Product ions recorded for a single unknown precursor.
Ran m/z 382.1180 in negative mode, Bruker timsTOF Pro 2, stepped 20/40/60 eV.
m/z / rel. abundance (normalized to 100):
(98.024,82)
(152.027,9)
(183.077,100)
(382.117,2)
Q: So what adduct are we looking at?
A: [M+HCOO]-
Q: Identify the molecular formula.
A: C16H20ClN3O3
Q: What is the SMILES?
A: CC(=O)NCCNC(=O)CCC(=O)N1CCc2c(Cl)cccc21
